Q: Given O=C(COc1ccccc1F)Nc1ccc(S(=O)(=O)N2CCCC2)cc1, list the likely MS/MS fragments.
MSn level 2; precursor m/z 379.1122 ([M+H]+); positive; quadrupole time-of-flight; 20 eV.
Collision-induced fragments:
Ion m/z   Intensity Annotation
-----------------------------
70.0667   2         C4H8N+
133.0531  4
244.0776  13        C14H11FNO2+
260.0729  9
272.0838  5
308.0391  100       C14H11FNO4S+
379.1134  62        C18H20FN2O4S+
